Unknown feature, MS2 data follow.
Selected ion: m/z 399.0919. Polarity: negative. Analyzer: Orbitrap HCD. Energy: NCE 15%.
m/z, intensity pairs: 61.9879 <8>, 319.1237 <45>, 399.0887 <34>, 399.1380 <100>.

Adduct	[M+Cl]-
Formula	C21H17FN2O3
Smiles	O=C(NCC1CN(c2ccc(F)cc2)C(=O)O1)c1cccc2ccccc12
